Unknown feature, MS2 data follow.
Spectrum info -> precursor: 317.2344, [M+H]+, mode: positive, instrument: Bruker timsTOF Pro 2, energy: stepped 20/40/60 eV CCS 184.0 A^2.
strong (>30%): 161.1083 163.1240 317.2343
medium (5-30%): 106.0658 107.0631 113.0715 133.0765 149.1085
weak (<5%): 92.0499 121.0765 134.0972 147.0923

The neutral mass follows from [M+H]+ as 317.2344 - 1.0073 = 316.2271 Da.
Of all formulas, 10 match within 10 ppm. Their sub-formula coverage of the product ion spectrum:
C18H28N4O +2.6 ppm, 97%
C16H33N2O2P -2.7 ppm, 7%
C8H26F2N10O +3.8 ppm, 43%
C11H25FN10 +7.4 ppm, 49%
Preferred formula C18H28N4O -- +2.6 ppm, RDBE 7, strongest fragment support.
Formulas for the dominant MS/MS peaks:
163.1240 C10H15N2+, loss of C8H14N2O
161.1083 C10H13N2+, loss of C8H16N2O
149.1085 C9H13N2+, loss of C9H16N2O
134.0972 C9H12N+, loss of C9H17N3O
133.0765 C8H9N2+, loss of C10H20N2O
113.0715 C5H9N2O+, loss of C13H20N2
106.0658 C7H8N+, loss of C11H21N3O
Best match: 3-(2-methylpropyl)-4-{[6-(pyrrolidin-1-yl)pyridin-3-yl]methyl}piperazin-2-one (C18H28N4O), SMILES CC(C)CC1C(=O)NCCN1Cc1ccc(N2CCCC2)nc1
